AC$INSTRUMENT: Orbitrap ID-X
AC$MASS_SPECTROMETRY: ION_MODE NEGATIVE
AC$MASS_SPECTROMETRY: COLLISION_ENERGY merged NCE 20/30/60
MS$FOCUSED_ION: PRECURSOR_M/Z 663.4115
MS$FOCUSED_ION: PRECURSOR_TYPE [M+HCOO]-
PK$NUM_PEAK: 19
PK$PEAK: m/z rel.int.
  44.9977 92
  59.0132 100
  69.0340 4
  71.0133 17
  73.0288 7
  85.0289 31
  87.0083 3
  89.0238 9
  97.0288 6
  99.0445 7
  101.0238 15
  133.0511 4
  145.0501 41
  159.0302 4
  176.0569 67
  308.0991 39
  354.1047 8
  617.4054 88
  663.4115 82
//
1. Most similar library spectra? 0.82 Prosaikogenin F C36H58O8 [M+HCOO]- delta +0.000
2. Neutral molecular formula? C36H58O8
3. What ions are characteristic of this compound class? 59.0132 = acetate or sugar cross-ring ion
4. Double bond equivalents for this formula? 8
5. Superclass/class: Lipids and lipid-like molecules / Prenol lipids
6. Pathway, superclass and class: Terpenoids / Triterpenoids
7. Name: Prosapogenin D
8. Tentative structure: CC12CC(O)C3(CO)CCC(C)(C)CC3=C1C=CC1C3(C)CCC(OC4OC(C)C(O)C(O)C4O)C(C)(CO)C3CCC12C
9. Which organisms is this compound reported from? Bupleurum chinense, Bupleurum smithii
